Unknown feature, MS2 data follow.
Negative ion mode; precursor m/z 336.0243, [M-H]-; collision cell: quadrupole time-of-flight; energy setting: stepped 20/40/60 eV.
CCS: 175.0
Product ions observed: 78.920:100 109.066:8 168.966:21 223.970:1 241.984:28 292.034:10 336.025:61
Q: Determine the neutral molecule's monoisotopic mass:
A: 337.0314
Q: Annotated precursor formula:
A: C15H15BrNO3-
Q: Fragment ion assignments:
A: 292.034 C14H15BrNO-, 241.984 C9H9BrNO2-, 168.966 C7H6Br-, 109.066 C7H9O-, 78.920 Br-
Q: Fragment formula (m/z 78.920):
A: Br-
Q: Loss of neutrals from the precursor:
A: CO2 (carbon dioxide) to 292.034
Q: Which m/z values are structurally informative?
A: 78.920 = bromide
Q: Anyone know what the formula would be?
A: C15H16BrNO3
Q: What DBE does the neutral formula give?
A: 8
Q: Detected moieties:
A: carboxylic acid, amide, benzene ring, aryl bromide
Q: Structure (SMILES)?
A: O=C(O)CN(Cc1cccc(Br)c1)C(=O)C1CC=CC1
